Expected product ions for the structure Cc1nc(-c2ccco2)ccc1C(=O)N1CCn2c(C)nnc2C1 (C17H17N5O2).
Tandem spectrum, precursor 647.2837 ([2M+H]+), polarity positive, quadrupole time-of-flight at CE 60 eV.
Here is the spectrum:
      m/z        RA assignment
  324.146        98 C17H18N5O2+
  281.103         4 C15H13N4O2+
  213.067         5 C12H9N2O2+
  188.070         5 C11H10NO2+
  186.056       100 C11H8NO2+
  158.061         9  C10H8NO+
  130.065         4    C9H8N+
Collision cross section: 242.2
